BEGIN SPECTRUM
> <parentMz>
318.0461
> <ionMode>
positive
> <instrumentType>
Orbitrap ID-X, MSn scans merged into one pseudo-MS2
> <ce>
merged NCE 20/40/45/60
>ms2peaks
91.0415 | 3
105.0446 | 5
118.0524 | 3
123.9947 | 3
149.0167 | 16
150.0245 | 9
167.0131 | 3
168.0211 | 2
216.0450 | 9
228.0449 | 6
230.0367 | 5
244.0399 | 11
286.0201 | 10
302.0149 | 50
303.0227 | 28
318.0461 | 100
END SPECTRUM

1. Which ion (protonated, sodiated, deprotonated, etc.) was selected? [M+H]+
2. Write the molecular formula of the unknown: C15H12ClN3OS
3. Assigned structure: COc1ccc(Cl)cc1-c1n[nH]c(=S)n1-c1ccccc1
4. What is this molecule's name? 5-(5-chloro-2-methoxyphenyl)-4-phenyl-2,4-dihydro-3H-1,2,4-triazole-3-thione
